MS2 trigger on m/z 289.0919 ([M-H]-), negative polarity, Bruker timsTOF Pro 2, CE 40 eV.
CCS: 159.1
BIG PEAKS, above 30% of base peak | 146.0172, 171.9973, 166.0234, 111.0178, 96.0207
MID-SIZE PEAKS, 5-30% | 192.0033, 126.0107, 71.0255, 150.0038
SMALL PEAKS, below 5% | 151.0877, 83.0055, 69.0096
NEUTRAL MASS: 290.0991
PRECURSOR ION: C11H12F3N4O2-
FRAGMENTS: 192.0033 C5HF3N3O2-, 171.9973 C5F2N3O2-, 166.0234 C4H3F3N3O-, 146.0172 C4H2F2N3O-, 126.0107 C4HFN3O-, 111.0178 C2H2F3N2-, 96.0207 C3H2N3O-, 71.0255 C2H3N2O-
FORMULA: C11H13F3N4O2
RDBE: 6
GROUPS: urea; trifluoromethyl
SMILES: CC1(NC(=O)NCc2nc(C(F)(F)F)no2)CC=CC1
